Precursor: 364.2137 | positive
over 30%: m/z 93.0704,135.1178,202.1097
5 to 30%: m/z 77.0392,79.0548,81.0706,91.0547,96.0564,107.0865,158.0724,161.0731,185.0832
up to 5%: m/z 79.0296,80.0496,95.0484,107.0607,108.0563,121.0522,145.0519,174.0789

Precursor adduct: [M+H]+
What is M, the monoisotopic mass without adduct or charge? 363.2059
From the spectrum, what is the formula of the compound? C21H25N5O
Structure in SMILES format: O=C(Nc1cc(C2CC2)nn1-c1ncccn1)C1C2CC3CC(C2)CC1C3
What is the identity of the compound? N-[3-cyclopropyl-1-(pyrimidin-2-yl)-1H-pyrazol-5-yl]adamantane-2-carboxamide
MS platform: Bruker timsTOF Pro 2
Energy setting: 60 eV
CCS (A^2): 193.5
